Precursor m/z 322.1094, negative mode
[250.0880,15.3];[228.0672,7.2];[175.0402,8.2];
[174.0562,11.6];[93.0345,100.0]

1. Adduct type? [M-H]-
2. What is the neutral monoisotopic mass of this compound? 323.1158
3. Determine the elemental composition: C19H17NO4
4. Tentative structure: O=C(Nc1ccc2c(C)cc(=O)oc2c1)C(C)Oc1ccccc1
5. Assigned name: N-(4-methyl-2-oxo-2H-chromen-7-yl)-2-phenoxypropanamide
6. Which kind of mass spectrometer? Orbitrap ID-X
7. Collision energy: NCE 60
